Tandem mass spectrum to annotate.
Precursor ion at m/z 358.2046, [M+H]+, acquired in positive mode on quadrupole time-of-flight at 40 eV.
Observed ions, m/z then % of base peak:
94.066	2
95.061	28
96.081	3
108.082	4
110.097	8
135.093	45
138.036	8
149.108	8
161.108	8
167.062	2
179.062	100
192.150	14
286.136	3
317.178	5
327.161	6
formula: C19H24FN5O
groups: tertiary amine, aniline nitrogen, benzene ring, piperidine, pyrazole, aryl fluoride
smiles: CN(CC1CCCN(C)C1c1cnn(C)c1)c1nc2c(F)cccc2o1
